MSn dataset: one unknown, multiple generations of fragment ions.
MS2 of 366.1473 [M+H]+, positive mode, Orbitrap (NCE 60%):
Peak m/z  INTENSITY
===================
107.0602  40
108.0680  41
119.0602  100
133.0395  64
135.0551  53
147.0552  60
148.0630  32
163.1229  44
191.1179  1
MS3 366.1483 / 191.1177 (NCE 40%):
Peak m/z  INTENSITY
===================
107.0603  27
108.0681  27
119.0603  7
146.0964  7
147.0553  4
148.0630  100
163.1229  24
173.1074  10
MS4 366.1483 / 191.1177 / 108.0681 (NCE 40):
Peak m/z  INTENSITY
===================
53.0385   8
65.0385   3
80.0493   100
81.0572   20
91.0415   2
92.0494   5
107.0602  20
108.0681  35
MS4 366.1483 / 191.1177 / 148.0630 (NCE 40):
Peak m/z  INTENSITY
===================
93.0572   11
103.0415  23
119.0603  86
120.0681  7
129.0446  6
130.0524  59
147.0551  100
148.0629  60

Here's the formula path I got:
C17H24N3O4S+, minus C6H9NO3S gives C11H15N2O+, minus C5H7O gives C6H8N2+
C17H24N3O4S+, minus C6H9NO3S gives C11H15N2O+, minus C3H7 gives C8H8N2O+
Question: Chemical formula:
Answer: C17H23N3O4S
Question: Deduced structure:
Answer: O=C(O)C(CCSC)NC(=O)N1c2ccccc2NC(=O)C1C(C)C
